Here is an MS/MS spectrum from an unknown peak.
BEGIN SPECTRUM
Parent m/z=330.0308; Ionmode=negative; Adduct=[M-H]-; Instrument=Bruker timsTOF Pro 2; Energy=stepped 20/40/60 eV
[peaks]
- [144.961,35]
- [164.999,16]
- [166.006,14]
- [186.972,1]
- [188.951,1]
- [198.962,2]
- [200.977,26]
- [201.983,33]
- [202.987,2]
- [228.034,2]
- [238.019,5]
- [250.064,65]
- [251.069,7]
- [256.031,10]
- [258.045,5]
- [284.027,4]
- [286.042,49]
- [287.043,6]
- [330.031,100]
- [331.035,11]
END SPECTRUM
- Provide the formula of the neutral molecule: C14H15Cl2NO4
- Which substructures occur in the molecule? carboxylic acid; amide; benzene ring; aryl chloride
- Deduced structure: C(=O)(O)CN(C(=O)c1ccc(Cl)c(Cl)c1)C1CCOCC1
